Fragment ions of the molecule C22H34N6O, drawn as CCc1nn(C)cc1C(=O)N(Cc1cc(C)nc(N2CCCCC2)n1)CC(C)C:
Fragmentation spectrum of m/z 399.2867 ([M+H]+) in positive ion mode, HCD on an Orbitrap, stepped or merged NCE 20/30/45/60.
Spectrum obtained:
137.0708 (999), 205.1449 (589), 262.2153 (382), 219.1608 (307), 399.2866 (276), 167.0855 (71), 109.0760 (70), 261.2075 (42), 82.0287 (29), 289.2028 (26), 152.0620 (20)
